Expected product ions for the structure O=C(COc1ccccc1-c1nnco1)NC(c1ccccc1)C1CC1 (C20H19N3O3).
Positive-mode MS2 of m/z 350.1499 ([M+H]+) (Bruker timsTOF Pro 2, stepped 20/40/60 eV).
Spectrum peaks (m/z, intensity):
High, >30%:
91.0544,131.0858
Mid, 5-30%:
115.0545,116.0621,129.0701,350.1503
Low, <5%:
103.0544
CCS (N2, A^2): 176.5
